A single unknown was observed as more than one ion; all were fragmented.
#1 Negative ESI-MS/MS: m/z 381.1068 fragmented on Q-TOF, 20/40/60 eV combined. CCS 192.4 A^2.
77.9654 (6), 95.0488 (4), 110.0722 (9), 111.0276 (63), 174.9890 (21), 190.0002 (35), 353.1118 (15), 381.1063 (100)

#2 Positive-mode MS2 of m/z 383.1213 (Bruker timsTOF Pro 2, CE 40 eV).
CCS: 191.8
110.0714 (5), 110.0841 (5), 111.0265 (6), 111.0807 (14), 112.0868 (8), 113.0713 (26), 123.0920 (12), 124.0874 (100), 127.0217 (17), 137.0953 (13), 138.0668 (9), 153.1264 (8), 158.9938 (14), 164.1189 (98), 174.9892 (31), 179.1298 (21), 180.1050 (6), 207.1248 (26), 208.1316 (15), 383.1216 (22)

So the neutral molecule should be 382.1141 from 381.1068 as [M-H]-; 382.1140 from 383.1213 as [M+H]+.
{"formula": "C16H22N4O3S2", "fragments": "from the [M-H]- precursor, 353.1118 C15H21N4O2S2-; 190.0002 C6H8NO2S2-; 174.9890 C6H7O2S2-; 111.0276 C6H7S-; 110.0722 C5H8N3-", "smiles": "c1(C)cc(S(=O)(=O)NC2CCCN(c3cc(C)nn3C)C2=O)sc1C"}
